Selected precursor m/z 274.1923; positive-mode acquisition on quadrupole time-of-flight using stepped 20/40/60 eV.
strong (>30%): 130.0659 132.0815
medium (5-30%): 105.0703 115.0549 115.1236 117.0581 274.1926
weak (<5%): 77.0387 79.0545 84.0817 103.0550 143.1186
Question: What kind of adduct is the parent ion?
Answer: [M+H]+
Question: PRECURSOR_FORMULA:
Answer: C16H24N3O+
Question: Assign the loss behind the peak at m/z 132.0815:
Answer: C7H14N2O
Question: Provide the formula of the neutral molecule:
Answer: C16H23N3O
Question: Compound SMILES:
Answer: CNCC1CCN(C(=O)C2Cc3ccccc3CN2)C1
Question: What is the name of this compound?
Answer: methyl({[1-(1,2,3,4-tetrahydroisoquinoline-3-carbonyl)pyrrolidin-3-yl]methyl})amine
